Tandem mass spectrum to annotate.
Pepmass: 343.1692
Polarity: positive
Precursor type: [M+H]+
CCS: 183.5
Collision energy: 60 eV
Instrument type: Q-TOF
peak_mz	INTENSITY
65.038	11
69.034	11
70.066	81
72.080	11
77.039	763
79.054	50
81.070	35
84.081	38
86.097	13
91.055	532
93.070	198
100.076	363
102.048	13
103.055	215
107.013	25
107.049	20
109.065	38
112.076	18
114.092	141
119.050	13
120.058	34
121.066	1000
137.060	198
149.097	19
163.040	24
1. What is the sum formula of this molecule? C16H26N2O4S
2. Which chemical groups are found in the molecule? tertiary amine, sulfonamide, benzene ring, morpholine
3. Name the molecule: 4-ethoxy-2,5-dimethyl-N-[2-(morpholin-4-yl)ethyl]benzene-1-sulfonamide
4. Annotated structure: CCOc1cc(C)c(S(=O)(=O)NCCN2CCOCC2)cc1C
